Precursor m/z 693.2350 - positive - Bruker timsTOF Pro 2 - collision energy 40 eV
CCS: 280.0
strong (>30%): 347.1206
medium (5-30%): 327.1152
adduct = [2M+H]+
formula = C18H16F2N2O3
precursor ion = C36H33F4N4O6+
smiles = O=C1CCCc2cc(NC(=O)c3ccccc3OC(F)F)ccc2N1
